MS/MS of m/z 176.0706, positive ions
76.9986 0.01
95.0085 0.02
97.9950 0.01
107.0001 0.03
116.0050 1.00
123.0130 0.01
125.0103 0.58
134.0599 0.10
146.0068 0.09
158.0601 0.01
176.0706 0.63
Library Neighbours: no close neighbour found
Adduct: [M+H-H2O]+
Candidate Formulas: C10H11NO3 (0.0 ppm), C8H13F2NS (+1.1 ppm), C5H12ClN5O (+4.4 ppm)
Formula: C10H11NO3
Name: 2-Acetamido-3-methylbenzoic acid
Smiles: C(=O)(O)c1cccc(C)c1NC(C)=O
Instrument: Orbitrap ID-X
Collision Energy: NCE 20%
